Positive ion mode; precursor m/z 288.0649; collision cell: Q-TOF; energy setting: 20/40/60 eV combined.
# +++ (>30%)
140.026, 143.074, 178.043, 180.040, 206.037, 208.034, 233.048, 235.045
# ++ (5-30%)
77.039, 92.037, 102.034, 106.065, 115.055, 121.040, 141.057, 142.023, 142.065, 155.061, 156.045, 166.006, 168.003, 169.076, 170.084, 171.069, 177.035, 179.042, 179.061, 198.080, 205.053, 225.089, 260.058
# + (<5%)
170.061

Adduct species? [M+H]+
Can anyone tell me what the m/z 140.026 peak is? C7H7ClN+
What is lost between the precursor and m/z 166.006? C5H6N4
Assigned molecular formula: C13H10ClN5O
SMILES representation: Cc1cc(Cl)ccc1NC(=O)c1ccc2nnnn2c1
